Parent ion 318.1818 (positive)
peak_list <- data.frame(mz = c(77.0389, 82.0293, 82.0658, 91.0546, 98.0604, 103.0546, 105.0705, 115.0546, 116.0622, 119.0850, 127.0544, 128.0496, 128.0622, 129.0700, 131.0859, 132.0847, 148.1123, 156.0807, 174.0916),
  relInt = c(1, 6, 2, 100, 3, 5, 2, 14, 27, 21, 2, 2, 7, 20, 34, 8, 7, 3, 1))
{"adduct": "[M+H]+", "formula": "C17H23N3O3", "fragments": "131.0859 C10H11+; 116.0622 C9H8+; 91.0546 C7H7+", "smiles": "NC(=O)C1CCC(CNC(=O)N2CCc3ccccc3CC2)O1", "name": "N-[(5-carbamoyloxolan-2-yl)methyl]-2,3,4,5-tetrahydro-1H-3-benzazepine-3-carboxamide", "instrument": "Bruker timsTOF Pro 2", "collision_energy": "60 eV", "ccs": "173.9"}
